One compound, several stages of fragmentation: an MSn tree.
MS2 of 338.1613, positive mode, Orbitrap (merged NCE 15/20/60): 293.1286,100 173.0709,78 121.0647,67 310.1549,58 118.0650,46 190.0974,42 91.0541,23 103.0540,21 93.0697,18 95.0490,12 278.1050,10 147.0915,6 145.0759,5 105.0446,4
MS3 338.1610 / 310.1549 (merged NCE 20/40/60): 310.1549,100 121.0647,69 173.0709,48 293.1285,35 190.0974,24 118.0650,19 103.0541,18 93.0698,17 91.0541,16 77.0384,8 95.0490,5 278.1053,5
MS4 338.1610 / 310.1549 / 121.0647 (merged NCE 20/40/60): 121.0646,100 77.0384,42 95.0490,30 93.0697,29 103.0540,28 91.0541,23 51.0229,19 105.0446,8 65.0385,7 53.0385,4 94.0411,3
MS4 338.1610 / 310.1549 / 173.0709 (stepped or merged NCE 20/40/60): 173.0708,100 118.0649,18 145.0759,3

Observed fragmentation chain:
C18H20N5O2+, minus N2 gives C18H20N3O2+, minus C10H11N3O gives C8H9O+
ADDUCT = [M+H]+
FORMULA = C18H19N5O2
NAME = EiM08-39695
SMILES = Cc1ccc(C(=O)NCCc2ccc(O)cc2)c(-n2cnnn2)c1C
